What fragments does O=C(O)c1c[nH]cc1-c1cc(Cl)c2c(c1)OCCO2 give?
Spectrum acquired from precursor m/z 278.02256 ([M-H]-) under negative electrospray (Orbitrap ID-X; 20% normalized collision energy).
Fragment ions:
Peak|Peak m/z|RelativeIntensity (%)|annotation
1|204.02177|9|C11H7ClNO-
2|206.00092|45|C10H5ClNO2-
3|234.03212|100|C12H9ClNO2-
4|278.02188|20|C13H9ClNO4-
